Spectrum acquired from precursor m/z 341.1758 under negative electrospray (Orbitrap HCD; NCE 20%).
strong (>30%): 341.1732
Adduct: [M-H]-
Formula: C21H26O4
Groups: ketone, phenol, benzene ring, long alkyl chain
Smiles: O=C(CCCCCCCCc1ccccc1)c1c(O)cc(O)cc1O
Name: 9-phenyl-1-(2,4,6-trihydroxyphenyl)nonan-1-one
